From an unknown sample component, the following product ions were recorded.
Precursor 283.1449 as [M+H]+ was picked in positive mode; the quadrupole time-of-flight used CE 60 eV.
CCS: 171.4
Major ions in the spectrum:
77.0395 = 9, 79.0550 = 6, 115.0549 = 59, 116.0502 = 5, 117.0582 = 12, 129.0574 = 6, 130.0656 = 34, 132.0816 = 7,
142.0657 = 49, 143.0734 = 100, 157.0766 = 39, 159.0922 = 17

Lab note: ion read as [M+H]+, so M = 283.1449 - 1.0073 = 282.1376 Da.
Against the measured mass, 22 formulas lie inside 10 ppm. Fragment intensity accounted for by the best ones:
C10H18N8S +0.4 ppm, 100%
C17H18N2O2 +2.8 ppm, 100%
C10H15FN8O +8.3 ppm, 100%
Candidates C17H18N2O2 and C10H18N8S explain the spectrum equally; C17H18N2O2 is correct (+2.8 ppm, RDBE 10).
Which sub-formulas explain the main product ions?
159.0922 C10H11N2+, loss of C7H8O2
157.0766 C10H9N2+, loss of C7H10O2
143.0734 C10H9N+, loss of C7H10NO2
142.0657 C10H8N+, loss of C7H11NO2
130.0656 C9H8N+, loss of C8H11NO2
Candidate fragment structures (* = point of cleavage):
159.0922 *NCc1cnc2ccccc2c1
157.0766 *NCc1cnc2ccccc2c1
143.0734 *Cc1cnc2ccccc2c1
142.0657 *Cc1cnc2ccccc2c1
All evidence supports C17H18N2O2 with the connectivity O=C(NCc1cnc2ccccc2c1)C1CC2CCC1O2.
